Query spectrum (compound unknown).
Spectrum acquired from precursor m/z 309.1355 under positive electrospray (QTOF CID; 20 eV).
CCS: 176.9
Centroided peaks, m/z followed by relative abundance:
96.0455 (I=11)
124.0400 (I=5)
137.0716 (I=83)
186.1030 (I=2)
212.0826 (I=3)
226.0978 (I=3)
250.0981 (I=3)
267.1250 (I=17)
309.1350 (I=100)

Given [M+H]+, one obtains M = 309.1355 - 1.0073 = 308.1282 Da.
Candidates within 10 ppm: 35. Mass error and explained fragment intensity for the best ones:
C15H21N2O3P -2.5 ppm, 100%
C17H16N4O2 +2.9 ppm, 100%
C16H21ClN2O2 -3.0 ppm, 100%
Rather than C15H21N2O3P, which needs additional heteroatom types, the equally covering C17H16N4O2 is selected (+2.9 ppm, RDBE 12).
Product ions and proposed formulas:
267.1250 C15H15N4O+, loss of C2H2O
212.0826 C12H10N3O+, loss of C5H7NO
137.0716 C7H9N2O+, loss of C10H8N2O
124.0400 C6H6NO2+, loss of C11H11N3
96.0455 C5H6NO+, loss of C12H11N3O
Substructures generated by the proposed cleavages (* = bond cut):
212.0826 *C(=O)N(C)c1ccc(-c2ccccc2)nn1
124.0400 *C(=O)c1oc(C)nc1C
96.0455 *c1oc(C)nc1C
Compound: N,2,4-trimethyl-N-(6-phenylpyridazin-3-yl)-1,3-oxazole-5-carboxamide. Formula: C17H16N4O2. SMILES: n1c(C)oc(C(=O)N(C)c2ccc(-c3ccccc3)nn2)c1C.
